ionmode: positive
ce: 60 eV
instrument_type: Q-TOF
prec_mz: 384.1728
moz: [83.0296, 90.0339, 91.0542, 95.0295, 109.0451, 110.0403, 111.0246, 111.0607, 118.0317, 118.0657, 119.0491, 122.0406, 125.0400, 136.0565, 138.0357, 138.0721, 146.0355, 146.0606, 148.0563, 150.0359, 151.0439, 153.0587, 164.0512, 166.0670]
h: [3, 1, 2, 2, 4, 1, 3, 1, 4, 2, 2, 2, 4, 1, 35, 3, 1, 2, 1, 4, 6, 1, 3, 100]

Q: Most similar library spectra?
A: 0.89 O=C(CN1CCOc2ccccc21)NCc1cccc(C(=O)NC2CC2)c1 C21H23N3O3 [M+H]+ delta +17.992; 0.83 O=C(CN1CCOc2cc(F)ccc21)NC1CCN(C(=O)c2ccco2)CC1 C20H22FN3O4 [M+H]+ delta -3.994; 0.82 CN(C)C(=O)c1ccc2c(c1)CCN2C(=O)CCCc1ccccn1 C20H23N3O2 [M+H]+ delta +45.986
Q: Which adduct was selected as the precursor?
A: [M+H]+
Q: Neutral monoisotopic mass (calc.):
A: 383.1645
Q: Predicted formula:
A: C21H22FN3O3
Q: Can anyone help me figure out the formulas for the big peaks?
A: 166.0670 C9H9FNO+, 151.0439 C8H6FNO+, 138.0357 C7H5FNO+
Q: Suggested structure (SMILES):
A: O=C(CN1CCOc2cccc(F)c21)NCc1cccc(C(=O)NC2CC2)c1
